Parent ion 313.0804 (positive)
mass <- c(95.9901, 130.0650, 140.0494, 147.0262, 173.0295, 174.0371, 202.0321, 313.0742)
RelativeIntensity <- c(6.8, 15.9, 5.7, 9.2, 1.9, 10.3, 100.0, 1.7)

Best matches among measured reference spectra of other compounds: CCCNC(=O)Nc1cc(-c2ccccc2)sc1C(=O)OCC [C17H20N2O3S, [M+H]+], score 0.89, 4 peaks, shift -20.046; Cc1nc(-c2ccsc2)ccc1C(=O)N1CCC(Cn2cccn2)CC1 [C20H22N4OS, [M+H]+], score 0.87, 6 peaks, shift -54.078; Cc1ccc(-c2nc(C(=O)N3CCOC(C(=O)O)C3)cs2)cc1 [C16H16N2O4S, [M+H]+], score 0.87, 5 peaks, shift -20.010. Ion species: [M+H]+. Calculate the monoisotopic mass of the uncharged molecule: 312.0733. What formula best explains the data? C17H13FN2OS. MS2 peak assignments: 202.0321 C11H8NOS+; 174.0371 C10H8NS+; 95.9901 C4H2NS+. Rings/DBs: 12. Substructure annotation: amide, benzene ring, thiophene, aryl fluoride. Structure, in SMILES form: c1cc(F)ccc1NC(=O)c1cc(-c2ccccc2)sc1N. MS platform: Orbitrap ID-X. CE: NCE 15/20/60 merged.
